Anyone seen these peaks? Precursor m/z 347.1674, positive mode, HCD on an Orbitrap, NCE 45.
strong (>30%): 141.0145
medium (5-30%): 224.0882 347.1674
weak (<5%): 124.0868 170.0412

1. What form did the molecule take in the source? [M+H]+
2. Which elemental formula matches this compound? C18H20F2N4O
3. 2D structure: Cc1cnc(N(C)C2CCCN(C(=O)c3c(F)cccc3F)C2)nc1
